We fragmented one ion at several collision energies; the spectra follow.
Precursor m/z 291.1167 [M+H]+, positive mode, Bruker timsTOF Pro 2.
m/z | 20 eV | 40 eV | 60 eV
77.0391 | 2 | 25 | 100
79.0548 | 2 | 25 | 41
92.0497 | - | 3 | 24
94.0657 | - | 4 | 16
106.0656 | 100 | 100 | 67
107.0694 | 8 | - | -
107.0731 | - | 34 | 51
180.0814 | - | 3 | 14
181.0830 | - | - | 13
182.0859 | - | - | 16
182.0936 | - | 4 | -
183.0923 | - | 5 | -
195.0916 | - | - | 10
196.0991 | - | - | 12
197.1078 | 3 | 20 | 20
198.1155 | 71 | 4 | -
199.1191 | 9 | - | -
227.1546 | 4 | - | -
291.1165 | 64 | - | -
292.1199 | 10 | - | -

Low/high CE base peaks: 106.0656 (C7H8N+) / 77.0391 (C6H5+).
Q: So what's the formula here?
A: C15H18N2O2S
Q: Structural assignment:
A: CCS(=O)(=O)c1ccccc1NCc1cncc(C)c1
